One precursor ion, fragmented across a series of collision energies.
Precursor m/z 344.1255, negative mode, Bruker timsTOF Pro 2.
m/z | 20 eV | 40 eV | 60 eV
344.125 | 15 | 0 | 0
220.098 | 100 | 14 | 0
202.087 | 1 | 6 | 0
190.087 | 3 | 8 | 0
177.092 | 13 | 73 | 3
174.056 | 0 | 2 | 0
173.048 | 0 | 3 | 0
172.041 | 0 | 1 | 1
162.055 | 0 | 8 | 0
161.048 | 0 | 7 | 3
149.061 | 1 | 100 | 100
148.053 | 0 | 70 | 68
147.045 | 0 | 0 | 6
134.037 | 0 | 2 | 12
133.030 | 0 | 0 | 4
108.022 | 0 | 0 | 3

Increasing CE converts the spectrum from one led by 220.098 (C12H14NO3-) to one led by 149.061 (C9H9O2-).
Which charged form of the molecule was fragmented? [M-H]-. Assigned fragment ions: 220.098 C12H14NO3-; 177.092 C11H13O2-; 149.061 C9H9O2-; 148.053 C7H6N3O-; 134.037 C6H4N3O-. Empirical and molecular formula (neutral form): C17H19N3O5. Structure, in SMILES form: CCOc1cccc2c1OCC(C(=O)Nc1ccn(CC(=O)O)n1)C2. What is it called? 2-[3-(8-ethoxy-3,4-dihydro-2H-1-benzopyran-3-amido)-1H-pyrazol-1-yl]acetic acid.
